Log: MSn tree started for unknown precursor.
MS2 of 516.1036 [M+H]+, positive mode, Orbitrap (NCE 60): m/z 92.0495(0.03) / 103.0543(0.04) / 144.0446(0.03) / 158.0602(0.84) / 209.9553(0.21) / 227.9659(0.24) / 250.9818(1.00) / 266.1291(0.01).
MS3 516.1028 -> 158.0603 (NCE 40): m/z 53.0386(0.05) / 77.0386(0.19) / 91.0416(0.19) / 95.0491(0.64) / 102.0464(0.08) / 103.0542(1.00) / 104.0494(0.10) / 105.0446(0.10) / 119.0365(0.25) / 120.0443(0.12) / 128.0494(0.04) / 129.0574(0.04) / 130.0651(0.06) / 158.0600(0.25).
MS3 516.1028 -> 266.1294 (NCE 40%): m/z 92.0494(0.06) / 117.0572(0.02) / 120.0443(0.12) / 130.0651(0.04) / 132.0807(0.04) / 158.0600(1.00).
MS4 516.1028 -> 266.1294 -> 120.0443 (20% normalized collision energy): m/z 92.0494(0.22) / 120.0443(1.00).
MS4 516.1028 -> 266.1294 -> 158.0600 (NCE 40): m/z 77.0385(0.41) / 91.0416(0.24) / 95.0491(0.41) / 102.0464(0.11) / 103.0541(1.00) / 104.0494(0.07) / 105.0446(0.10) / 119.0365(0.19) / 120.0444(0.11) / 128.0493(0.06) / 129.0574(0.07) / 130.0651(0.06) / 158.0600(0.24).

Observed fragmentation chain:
C26H23BrN5O2+ -(C16H15BrN4O)-> C10H8NO+
C26H23BrN5O2+ -(C10H7BrN2O)-> C16H16N3O+ -(C9H10N2)-> C7H6NO+
C26H23BrN5O2+ -(C10H7BrN2O)-> C16H16N3O+ -(C6H8N2)-> C10H8NO+
1. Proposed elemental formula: C26H22BrN5O2
2. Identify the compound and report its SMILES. C#CCN(Cc1cc2c(=O)nc(C)[nH]c2cc1Br)c1ccc(C(=O)NCc2cccnc2)cc1
